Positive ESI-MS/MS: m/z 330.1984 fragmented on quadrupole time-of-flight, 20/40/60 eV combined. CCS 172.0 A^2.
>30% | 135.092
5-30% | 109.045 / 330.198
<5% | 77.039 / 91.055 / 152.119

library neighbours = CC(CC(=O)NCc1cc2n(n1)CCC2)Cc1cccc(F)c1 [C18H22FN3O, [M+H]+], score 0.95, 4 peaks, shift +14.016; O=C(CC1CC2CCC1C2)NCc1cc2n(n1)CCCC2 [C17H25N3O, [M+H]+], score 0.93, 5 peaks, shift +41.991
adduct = [M+H]+
formula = C19H24FN3O
fragments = 109.045 C7H6F+
diagnostic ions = 109.045 = fluorobenzyl; 91.055 = benzyl/tropylium
smiles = CC(CC(=O)NCc1cc2n(n1)CCCC2)Cc1cccc(F)c1
name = 4-(3-fluorophenyl)-3-methyl-N-({4H,5H,6H,7H-pyrazolo[1,5-a]pyridin-2-yl}methyl)butanamide
